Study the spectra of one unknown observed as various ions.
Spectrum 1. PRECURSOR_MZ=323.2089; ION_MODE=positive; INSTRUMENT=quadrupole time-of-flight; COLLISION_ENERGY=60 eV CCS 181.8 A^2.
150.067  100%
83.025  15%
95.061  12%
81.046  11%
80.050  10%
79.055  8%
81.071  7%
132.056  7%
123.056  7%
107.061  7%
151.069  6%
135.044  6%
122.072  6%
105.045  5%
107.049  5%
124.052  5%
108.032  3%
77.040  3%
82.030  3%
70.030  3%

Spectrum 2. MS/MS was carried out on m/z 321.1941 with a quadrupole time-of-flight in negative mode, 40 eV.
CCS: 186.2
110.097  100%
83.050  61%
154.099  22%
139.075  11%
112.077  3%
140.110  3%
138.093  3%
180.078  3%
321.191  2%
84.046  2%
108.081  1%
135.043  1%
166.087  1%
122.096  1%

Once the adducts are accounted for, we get 322.2016 from 323.2089 as [M+H]+; 322.2014 from 321.1941 as [M-H]-.
Question: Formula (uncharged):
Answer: C16H26N4O3
Question: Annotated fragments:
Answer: from the [M-H]- precursor, 154.099 C7H12N3O-, 139.075 C8H11O2-, 112.077 C6H10NO-, 110.097 C7H12N-, 83.050 C5H7O-
Question: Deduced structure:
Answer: COCCc1cc(NC(=O)N2CCOCC3(CCC3)C2)n(C)n1
